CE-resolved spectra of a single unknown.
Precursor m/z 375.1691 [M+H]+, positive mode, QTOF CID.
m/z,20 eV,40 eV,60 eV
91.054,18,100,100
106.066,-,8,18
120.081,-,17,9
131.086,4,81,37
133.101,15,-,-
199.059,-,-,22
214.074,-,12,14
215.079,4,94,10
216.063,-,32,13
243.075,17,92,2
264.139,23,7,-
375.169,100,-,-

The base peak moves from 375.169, C21H22F3N2O+, at the lowest energy to 91.054, C7H7+, at the highest.
- What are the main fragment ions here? 264.139 C18H18NO+, 243.075 C11H10F3N2O+, 215.079 C10H10F3N2+, 133.101 C10H13+, 131.086 C10H11+, 120.081 C8H10N+, 106.066 C7H8N+, 91.054 C7H7+
- Which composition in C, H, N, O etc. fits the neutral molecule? C21H21F3N2O
- Assigned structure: O=C(Nc1cccc2c1CN(CC(F)(F)F)C2)C(c1ccccc1)C1CC1
- Identify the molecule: 2-cyclopropyl-2-phenyl-N-[2-(2,2,2-trifluoroethyl)-2,3-dihydro-1H-isoindol-4-yl]acetamide
